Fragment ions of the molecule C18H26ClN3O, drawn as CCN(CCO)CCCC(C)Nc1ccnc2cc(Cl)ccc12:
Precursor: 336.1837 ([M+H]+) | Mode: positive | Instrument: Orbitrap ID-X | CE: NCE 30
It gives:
Mass | Relative intensity
102.0912 | 46
158.1538 | 298
179.0370 | 33
191.0373 | 25
247.0993 | 1000
336.1834 | 84
